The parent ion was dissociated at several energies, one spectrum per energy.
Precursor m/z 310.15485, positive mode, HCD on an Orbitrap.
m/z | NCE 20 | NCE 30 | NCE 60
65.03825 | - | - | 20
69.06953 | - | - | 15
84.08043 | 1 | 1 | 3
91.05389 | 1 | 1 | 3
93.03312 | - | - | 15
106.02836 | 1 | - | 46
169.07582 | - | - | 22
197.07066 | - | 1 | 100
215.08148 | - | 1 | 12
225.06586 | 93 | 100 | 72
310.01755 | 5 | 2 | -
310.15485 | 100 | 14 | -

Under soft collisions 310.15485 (C18H20N3O2+) leads; under hard collisions 197.07066 (C12H9N2O+) leads.
- What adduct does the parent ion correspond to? [M+H]+
- Assign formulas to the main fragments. 225.06586 C13H9N2O2+, 215.08148 C12H11N2O2+, 197.07066 C12H9N2O+, 169.07582 C11H9N2+, 106.02836 C6H4NO+, 93.03312 C6H5O+, 69.06953 C5H9+, 65.03825 C5H5+
- Candidate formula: C18H19N3O2
- Substance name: N-[3-(1-piperidinylcarbonyl)phenyl]isonicotinamide
- Structure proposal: O=C(Nc1cccc(C(=O)N2CCCCC2)c1)c1ccncc1
